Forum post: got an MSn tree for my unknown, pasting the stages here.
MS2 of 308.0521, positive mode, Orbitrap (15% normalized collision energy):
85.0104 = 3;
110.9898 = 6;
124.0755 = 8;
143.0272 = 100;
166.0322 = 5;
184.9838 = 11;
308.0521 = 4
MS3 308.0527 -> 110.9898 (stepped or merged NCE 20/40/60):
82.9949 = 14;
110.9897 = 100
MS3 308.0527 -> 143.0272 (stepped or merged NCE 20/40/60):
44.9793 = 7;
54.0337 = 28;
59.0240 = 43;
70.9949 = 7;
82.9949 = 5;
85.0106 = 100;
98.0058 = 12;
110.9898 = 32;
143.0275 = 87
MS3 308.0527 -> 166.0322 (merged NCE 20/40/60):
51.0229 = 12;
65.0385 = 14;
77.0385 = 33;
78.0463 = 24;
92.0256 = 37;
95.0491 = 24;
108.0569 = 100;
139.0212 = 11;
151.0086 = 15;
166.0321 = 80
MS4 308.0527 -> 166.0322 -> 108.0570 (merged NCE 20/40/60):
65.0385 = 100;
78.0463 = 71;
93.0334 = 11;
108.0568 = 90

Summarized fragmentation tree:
C13H14N3O2S2+ -(C8H11N3OS)-> C5H3OS+
C13H14N3O2S2+ -(C8H7NOS)-> C5H7N2OS+
C13H14N3O2S2+ -(C5H6N2OS)-> C8H8NOS+ -(CNS)-> C7H8O+
Q: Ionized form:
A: [M+H]+
Q: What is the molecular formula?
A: C13H13N3O2S2
Q: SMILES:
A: COc1ccc(NC(=S)NNC(=O)c2cccs2)cc1
